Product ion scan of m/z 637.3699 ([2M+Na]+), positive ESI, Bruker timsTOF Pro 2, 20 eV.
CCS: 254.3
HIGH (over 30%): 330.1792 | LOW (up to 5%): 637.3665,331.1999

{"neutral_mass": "307.1896", "formula": "C16H25N3O3", "precursor_ion": "C32H50N6NaO6+"}
